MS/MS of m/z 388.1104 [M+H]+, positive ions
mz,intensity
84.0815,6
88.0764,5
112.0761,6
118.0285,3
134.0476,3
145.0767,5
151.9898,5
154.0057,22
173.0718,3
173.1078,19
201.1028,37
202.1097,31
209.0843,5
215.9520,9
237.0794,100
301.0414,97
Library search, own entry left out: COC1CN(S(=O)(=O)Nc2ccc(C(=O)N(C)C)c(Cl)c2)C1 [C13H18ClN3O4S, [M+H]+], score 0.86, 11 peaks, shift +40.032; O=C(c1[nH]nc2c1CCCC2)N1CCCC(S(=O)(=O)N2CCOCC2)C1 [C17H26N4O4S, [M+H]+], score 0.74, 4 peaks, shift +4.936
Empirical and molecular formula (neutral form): C16H22ClN3O4S
The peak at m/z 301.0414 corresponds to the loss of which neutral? C4H9NO
Inferred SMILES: c1(Cl)cc(NS(=O)(=O)N2CC(OC)C2)ccc1C(=O)N1CCCCC1
What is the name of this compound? N-[3-chloro-4-(piperidine-1-carbonyl)phenyl]-3-methoxyazetidine-1-sulfonamide
Which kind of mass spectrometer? Bruker timsTOF Pro 2
Energy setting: 40 eV
CCS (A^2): 193.9
